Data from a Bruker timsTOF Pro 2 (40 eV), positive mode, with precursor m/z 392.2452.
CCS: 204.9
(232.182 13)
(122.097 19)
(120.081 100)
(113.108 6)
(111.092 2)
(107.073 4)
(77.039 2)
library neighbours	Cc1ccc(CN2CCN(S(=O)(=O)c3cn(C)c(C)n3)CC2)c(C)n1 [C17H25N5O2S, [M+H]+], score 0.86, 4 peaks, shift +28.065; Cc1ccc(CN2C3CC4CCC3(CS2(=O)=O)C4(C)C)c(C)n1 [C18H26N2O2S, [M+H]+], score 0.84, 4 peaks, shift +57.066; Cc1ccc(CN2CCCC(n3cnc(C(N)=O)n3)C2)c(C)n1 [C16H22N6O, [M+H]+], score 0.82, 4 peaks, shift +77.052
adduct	[M+H]+
neutral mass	391.2372
formula	C23H29N5O
fragments	232.182 C14H22N3+; 122.097 C8H12N+; 120.081 C8H10N+; 113.108 C6H13N2+; 107.073 C7H9N+
groups	tertiary amine, benzene ring, pyridine, piperazine
smiles	Cc1ccc(-c2noc(C(C)N3CCN(Cc4ccc(C)nc4C)CC3)n2)cc1
name	1-[(2,6-dimethylpyridin-3-yl)methyl]-4-{1-[3-(4-methylphenyl)-1,2,4-oxadiazol-5-yl]ethyl}piperazine
